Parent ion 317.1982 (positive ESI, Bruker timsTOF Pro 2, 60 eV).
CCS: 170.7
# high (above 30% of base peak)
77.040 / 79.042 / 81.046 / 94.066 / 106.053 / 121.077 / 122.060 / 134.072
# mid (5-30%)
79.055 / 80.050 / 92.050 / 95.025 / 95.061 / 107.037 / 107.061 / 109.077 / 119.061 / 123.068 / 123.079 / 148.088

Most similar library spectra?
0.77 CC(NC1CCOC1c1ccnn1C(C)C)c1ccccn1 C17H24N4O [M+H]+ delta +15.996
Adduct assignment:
[M+H]+
What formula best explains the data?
C17H24N4O2
SMILES:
c1cc(CNC2CCOC2c2ccnn2C(C)C)nc(OC)c1
